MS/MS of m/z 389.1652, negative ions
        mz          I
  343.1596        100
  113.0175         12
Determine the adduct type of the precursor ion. [M+HCOO]-. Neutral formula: C18H24N4OS. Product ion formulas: 343.1596 C18H23N4OS-, 113.0175 C4H5N2S-. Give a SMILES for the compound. Cc1cnc(NC(=O)NC2CCN(CCc3ccccc3)CC2)s1. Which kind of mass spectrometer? Orbitrap ID-X. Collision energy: NCE 15%.
